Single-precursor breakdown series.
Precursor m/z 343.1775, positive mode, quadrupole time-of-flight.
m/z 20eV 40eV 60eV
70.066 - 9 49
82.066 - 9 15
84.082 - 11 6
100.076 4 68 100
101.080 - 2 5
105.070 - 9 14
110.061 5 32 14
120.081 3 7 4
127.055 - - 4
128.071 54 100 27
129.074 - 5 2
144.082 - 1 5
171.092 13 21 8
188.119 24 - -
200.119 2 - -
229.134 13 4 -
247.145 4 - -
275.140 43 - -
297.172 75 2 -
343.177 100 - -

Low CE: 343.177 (C18H23N4O3+) most intense. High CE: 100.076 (C5H10NO+) most intense.
1. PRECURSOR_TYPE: [M+H]+
2. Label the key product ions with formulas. 297.172 C17H21N4O+, 275.140 C15H19N2O3+, 229.134 C14H17N2O+, 188.119 C11H14N3+, 171.092 C11H11N2+, 128.071 C6H10NO2+, 110.061 C6H8NO+, 105.070 C8H9+
3. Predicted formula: C18H22N4O3
4. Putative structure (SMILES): O=C(CN1CCCC1C(=O)O)NCc1ccccc1Cn1cccn1
